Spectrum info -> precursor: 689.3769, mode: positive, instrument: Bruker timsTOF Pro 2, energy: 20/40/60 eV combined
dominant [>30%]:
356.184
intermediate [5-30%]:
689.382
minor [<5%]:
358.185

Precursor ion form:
[2M+Na]+
Composition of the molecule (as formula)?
C19H27NO4
